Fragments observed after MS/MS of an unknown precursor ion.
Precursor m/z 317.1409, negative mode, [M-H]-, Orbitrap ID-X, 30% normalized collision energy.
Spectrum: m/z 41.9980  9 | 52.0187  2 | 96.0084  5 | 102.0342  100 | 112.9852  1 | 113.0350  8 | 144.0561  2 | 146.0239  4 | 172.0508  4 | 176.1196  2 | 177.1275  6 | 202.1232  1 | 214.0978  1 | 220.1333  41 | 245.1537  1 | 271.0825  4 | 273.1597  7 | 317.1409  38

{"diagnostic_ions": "41.9980 = cyanate", "formula": "C19H18N4O", "rdbe": "13", "groups": "amide; nitrile; benzene ring; imidazole", "smiles": "CC(C)n1cnc2cc(CNC(=O)c3ccc(C#N)cc3)ccc21", "name": "4-CYANO-N-{[1-(PROPAN-2-YL)-1H-1,3-BENZODIAZOL-5-YL]METHYL}BENZAMIDE"}
